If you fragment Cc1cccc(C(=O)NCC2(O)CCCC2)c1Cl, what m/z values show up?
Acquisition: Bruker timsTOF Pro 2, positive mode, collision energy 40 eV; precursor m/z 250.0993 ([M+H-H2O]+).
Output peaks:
79.055,67 "C6H7+"
81.071,95 "C6H9+"
89.039,71 "C7H5+"
91.055,36 "C7H7+"
99.000,33
125.016,602 "C7H6Cl+"
127.031,33 "C7H8Cl+"
153.011,999 "C8H6ClO+"
170.037,21 "C8H9ClNO+"
